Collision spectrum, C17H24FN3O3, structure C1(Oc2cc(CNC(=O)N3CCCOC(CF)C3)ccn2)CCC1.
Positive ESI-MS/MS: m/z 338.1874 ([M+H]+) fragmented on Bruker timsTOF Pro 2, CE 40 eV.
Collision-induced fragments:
#MZ,RA
90.072,135
106.067,328
114.092,88
116.088,64
134.098,999
151.051,472
160.078,99
284.142,106
Ion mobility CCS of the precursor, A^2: 174.9
